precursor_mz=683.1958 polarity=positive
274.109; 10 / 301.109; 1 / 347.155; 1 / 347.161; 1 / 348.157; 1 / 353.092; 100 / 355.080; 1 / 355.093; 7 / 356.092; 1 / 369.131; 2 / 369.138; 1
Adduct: [2M+Na]+
Neutral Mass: 330.1038
Formula: C17H18N2O3S
Instrument: Bruker timsTOF Pro 2
Collision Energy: 60 eV
Ccs: 252.1
